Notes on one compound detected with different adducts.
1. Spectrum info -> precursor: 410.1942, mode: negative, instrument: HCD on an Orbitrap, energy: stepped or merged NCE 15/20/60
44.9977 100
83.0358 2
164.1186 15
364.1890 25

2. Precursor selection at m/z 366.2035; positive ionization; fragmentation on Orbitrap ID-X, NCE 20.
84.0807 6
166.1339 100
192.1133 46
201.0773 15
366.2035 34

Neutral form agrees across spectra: 365.1960 from 410.1942 as [M+HCOO]-, 365.1962 from 366.2035 as [M+H]+.
Q: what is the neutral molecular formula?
C19H23N7O
Annotate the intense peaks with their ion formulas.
from the [M+HCOO]- precursor, 364.1890 C19H22N7O-, 164.1186 C9H14N3-
Predicted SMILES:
Cc1[nH]ncc1C1CCN(C(=O)Nc2cccc(-c3ncn(C)n3)c2)CC1
